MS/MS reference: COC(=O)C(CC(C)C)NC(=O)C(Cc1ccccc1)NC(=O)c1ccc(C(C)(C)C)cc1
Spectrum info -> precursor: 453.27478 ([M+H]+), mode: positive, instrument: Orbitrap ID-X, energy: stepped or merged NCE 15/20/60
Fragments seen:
BIG PEAKS, over 30%: 161.09619 [C11H13O+]	308.16415 [C20H22NO2+]
MID-SIZE PEAKS, 5 to 30%: 146.11725 [C7H16NO2+]	280.16937 [C19H22NO+]
SMALL PEAKS, up to 5%: 86.09615 [C5H12N+]	146.07263 [C10H10O+]
